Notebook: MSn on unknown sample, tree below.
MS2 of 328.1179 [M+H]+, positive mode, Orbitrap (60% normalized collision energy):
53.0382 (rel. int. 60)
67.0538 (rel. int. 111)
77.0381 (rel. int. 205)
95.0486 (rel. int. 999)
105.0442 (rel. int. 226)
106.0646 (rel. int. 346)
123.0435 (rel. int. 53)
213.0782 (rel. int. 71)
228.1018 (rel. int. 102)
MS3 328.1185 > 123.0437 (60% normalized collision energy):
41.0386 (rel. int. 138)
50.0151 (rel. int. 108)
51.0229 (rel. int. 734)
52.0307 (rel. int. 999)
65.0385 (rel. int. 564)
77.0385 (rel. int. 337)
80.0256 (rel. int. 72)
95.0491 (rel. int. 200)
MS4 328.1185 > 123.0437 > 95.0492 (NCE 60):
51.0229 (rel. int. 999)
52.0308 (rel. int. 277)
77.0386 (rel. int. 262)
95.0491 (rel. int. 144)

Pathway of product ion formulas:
C18H18NO5+ -(C11H11NO3)-> C7H7O2+ -(CO)-> C6H7O+
Q: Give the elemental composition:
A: C18H17NO5
Q: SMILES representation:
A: COc1ccccc1Oc1ccc(N2CC(C(=O)O)CC2=O)cc1
Q: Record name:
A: 1-[4-(2-methoxyphenoxy)phenyl]-5-oxopyrrolidine-3-carboxylic acid
